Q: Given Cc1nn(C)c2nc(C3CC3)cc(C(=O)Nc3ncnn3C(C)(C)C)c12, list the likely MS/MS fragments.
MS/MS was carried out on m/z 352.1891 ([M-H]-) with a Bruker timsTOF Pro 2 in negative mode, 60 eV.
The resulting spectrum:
Dominant: 109.0161 [C3HN4O-]. Intermediate: 186.1047 [C11H12N3-], 254.1053. Minor: 171.0795.
Ion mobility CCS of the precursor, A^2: 192.8
